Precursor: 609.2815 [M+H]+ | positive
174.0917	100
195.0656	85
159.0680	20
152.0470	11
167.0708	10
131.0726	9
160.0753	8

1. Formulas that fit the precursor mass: C34H44N2O4S2 (0.0 ppm), C30H41FN2O10 (-0.5 ppm), C21H43F2N6O10P (-0.7 ppm), C33H40N2O9 (+1.4 ppm), C31H42F6O3S (-2.7 ppm); 285 CHNOPSFCl formulas within 5 ppm
2. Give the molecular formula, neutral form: C33H40N2O9
3. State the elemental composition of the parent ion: C33H41N2O9+
4. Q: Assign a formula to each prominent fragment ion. 195.0656 C10H11O4+; 174.0917 C11H12NO+; 167.0708 C9H11O3+; 159.0680 C10H9NO+; 152.0470 C8H8O3+
5. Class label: Alkaloids and derivatives / Yohimbine alkaloids
6. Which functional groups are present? ester; methoxy; tertiary amine; benzene ring; indole; piperidine
7. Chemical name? reserpine
8. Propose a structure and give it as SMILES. COC(=O)C1C2CC3c4[nH]c5cc(OC)ccc5c4CCN3CC2CC(OC(=O)c2cc(OC)c(OC)c(OC)c2)C1OC
9. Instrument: Orbitrap ID-X
10. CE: NCE 60
